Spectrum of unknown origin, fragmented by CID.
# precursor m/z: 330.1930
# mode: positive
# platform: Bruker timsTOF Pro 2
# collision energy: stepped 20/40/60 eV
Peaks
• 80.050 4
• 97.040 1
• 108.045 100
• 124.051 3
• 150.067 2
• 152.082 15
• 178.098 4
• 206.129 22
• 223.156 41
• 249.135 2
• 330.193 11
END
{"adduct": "[M+H]+", "neutral_mass": "329.1852", "precursor_ion": "C17H24N5O2+", "fragments": "223.156 C11H19N4O+, 206.129 C11H16N3O+, 108.045 C6H6NO+", "formula": "C17H23N5O2", "smiles": "CCn1ccnc(N2CCC(NC(=O)c3cc[nH]c3C)CC2)c1=O"}
